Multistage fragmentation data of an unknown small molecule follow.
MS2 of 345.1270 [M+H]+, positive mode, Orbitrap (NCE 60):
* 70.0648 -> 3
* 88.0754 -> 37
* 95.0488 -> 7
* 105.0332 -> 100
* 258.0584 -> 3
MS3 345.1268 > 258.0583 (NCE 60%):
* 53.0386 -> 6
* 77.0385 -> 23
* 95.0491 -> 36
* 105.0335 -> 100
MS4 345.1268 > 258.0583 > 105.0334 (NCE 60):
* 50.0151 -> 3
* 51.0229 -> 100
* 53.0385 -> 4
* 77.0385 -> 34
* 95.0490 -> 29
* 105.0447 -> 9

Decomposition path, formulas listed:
C18H21N2O3S+ -(C4H9NO)-> C14H12NO2S+ -(C7H7NOS)-> C7H5O+
{"formula": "C18H20N2O3S", "name": "N-[4,5-dimethyl-3-(4-morpholinylcarbonyl)-2-thienyl]benzamide", "smiles": "Cc1sc(NC(=O)c2ccccc2)c(C(=O)N2CCOCC2)c1C"}
